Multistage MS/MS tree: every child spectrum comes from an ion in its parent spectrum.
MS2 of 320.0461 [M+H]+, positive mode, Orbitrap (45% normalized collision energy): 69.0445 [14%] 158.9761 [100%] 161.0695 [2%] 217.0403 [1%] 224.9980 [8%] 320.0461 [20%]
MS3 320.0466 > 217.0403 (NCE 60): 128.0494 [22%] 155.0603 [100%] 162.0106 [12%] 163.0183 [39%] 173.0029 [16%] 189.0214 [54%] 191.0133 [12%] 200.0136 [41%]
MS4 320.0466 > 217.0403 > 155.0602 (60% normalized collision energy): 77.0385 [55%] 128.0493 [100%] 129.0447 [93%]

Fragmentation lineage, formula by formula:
C14H12Cl2N5+ -(C3H4ClN2)-> C11H8ClN3+
Which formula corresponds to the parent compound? C14H11Cl2N5
SMILES: Clc1ccc(CNc2cc(-n3ccnc3)ncn2)c(Cl)c1
Best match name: N-[(2,4-dichlorophenyl)methyl]-6-(1H-imidazol-1-yl)pyrimidin-4-amine
